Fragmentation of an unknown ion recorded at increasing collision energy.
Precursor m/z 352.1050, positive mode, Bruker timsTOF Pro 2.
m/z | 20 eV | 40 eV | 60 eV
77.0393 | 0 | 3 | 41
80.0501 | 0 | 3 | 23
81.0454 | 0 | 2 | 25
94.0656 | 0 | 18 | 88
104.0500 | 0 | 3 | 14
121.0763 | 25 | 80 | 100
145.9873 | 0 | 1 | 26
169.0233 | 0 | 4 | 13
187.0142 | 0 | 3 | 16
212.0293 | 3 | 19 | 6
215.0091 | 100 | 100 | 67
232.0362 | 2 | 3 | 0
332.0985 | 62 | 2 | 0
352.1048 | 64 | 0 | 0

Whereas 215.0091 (C8H5F2N2OS+) is the most intense fragment under gentle conditions, 121.0763 (C7H9N2+) prevails under harsh ones.
{"adduct": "[M+H]+", "fragments": "332.0985 C15H15FN5OS+, 215.0091 C8H5F2N2OS+, 212.0293 C8H7FN3OS+, 187.0142 C7H5F2N2S+, 169.0233 C7H6FN2S+, 121.0763 C7H9N2+, 104.0500 C7H6N+, 94.0656 C6H8N+", "formula": "C15H15F2N5OS", "smiles": "Cn1nc(C(F)F)c2cc(C(=O)NC3CCc4[nH]ncc4C3)sc21"}
